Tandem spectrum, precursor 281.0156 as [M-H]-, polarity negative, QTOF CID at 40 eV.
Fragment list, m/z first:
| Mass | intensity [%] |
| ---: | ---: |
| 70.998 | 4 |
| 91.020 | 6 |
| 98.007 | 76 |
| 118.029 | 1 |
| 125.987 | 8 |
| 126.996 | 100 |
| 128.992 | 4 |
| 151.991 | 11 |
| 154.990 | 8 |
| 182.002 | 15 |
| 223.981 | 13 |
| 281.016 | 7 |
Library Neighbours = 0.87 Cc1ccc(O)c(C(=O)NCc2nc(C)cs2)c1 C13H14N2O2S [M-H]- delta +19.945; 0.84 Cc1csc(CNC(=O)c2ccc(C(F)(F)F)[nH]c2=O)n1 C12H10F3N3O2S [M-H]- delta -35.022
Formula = C12H11ClN2O2S
Smiles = Cc1csc(CNC(=O)c2cc(Cl)ccc2O)n1
